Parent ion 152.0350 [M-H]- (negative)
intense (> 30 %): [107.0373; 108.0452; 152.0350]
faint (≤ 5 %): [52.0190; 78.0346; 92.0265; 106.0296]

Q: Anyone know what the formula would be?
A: C7H7NO3
Q: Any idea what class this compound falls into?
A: Benzenoids > Benzene and substituted derivatives > Benzoic acids and derivatives
Q: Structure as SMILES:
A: Oc1ccc(N)cc1C(=O)O
Q: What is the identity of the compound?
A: 5-Aminosalicylic acid
Q: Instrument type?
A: Orbitrap ID-X, MSn scans merged into one pseudo-MS2
Q: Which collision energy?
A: merged NCE 20/30/40/60
